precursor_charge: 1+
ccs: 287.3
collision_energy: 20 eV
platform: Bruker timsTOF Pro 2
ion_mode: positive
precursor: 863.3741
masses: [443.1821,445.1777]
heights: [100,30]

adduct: [2M+Na]+
formula: C21H29ClN4O3
precursor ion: C42H58Cl2N8NaO6+
fragments: 443.1821 C21H29ClN4NaO3+
